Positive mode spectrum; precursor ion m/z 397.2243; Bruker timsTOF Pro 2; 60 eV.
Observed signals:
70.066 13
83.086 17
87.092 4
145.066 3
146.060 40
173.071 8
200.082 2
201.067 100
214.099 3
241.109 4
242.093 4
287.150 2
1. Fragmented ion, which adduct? [M+H]+
2. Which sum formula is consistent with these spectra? C22H28N4O3
3. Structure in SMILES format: COc1ccc(-c2cc(C(=O)NC3CCN(C(=O)C4CCCCC4)C3)[nH]n2)cc1
